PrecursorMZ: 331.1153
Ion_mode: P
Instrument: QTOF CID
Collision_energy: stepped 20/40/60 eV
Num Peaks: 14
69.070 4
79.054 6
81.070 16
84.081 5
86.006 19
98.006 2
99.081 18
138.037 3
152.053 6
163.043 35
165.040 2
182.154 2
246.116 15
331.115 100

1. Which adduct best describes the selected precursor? [M+H]+
2. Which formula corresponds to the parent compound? C14H22N2O3S2
3. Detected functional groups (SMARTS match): sulfonamide; piperidine; thiazole
4. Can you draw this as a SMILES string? O=S(=O)(CC1CCOCC1)N1CCCCC1c1nccs1
